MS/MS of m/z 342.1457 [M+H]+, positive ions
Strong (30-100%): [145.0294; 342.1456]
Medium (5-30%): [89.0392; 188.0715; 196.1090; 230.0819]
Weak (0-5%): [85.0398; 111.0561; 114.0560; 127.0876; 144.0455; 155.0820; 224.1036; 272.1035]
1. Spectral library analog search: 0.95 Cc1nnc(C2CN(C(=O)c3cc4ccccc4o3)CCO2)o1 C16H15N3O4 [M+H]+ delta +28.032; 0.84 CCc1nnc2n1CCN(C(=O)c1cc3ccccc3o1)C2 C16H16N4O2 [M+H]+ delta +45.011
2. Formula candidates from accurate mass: C12H25Cl2N5O2 (-0.3 ppm), C9H21FN7O4P (+2.2 ppm), C18H19N3O4 (+2.5 ppm), C12H20N7O3P (+5.6 ppm), C11H16FN9O3 (+7.1 ppm); 55 CHNOPSFCl formulas within 10 ppm
3. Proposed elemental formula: C18H19N3O4
4. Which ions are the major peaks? 230.0819 C13H12NO3+; 196.1090 C9H14N3O2+; 188.0715 C11H10NO2+; 145.0294 C9H5O2+; 89.0392 C7H5+
5. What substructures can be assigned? amide, benzene ring, morpholine, furan
6. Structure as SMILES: CC(C)c1nnc(C2CN(C(=O)c3cc4ccccc4o3)CCO2)o1
7. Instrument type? Bruker timsTOF Pro 2
8. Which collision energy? stepped 20/40/60 eV
9. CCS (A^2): 182.1
